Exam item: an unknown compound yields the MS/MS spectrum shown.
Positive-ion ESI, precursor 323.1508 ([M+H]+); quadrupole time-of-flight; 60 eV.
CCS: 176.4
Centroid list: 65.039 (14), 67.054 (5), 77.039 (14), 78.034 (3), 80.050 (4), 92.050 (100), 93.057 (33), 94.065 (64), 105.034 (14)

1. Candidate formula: C18H18N4O2
2. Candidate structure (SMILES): c1ccccc1-c1nc(C2COCCN2Cc2cccnc2)no1
3. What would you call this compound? 3-(5-phenyl-1,2,4-oxadiazol-3-yl)-4-[(pyridin-3-yl)methyl]morpholine
